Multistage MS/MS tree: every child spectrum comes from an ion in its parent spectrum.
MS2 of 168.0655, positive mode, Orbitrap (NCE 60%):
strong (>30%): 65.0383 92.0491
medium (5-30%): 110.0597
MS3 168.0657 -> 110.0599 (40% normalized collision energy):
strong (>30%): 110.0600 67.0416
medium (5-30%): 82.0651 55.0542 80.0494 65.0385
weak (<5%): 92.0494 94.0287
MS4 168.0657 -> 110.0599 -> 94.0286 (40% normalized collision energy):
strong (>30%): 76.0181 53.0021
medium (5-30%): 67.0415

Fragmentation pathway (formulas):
C8H10NO3+ -(C2H2O2)-> C6H8NO+ -(CH4)-> C5H4NO+
ADDUCT: [M+H]+
FORMULA: C8H9NO3
SMILES: COc1cc(C)cnc1C(=O)O
